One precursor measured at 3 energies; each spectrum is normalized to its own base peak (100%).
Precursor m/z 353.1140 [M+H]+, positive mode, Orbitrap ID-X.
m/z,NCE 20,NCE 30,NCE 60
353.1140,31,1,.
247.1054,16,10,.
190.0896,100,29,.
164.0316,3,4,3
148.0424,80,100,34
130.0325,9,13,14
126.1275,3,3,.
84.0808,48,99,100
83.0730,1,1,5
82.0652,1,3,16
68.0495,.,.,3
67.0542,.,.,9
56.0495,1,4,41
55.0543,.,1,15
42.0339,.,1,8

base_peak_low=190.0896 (C8H16NO2S+); base_peak_high=84.0808 (C5H10N+)
Which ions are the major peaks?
247.1054 C11H14F3N2O+, 190.0896 C8H16NO2S+, 148.0424 C5H10NO2S+, 130.0325 C5H8NOS+, 84.0808 C5H10N+, 82.0652 C5H8N+, 56.0495 C3H6N+, 55.0543 C4H7+
So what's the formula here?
C14H19F3N2O3S
Output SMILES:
CC(C)S(=O)(=O)N1CCC(COc2cccc(C(F)(F)F)n2)C1
